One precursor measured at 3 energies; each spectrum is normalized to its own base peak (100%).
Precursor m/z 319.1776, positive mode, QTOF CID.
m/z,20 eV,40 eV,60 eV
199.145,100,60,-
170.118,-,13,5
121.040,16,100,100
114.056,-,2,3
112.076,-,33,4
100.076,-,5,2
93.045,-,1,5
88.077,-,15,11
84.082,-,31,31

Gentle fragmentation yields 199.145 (C10H19N2O2+) as the main ion, while stronger fragmentation makes 121.040 (C6H5N2O+) the main ion.
ADDUCT: [M+H]+
FRAGMENTS: 199.145 C10H19N2O2+; 170.118 C9H16NO2+; 121.040 C6H5N2O+; 112.076 C6H10NO+; 88.077 C4H10NO+; 84.082 C5H10N+
FORMULA: C16H22N4O3
SMILES: C1(C(=O)N2CCOCC2)CCCN(C(=O)Nc2ccncc2)C1
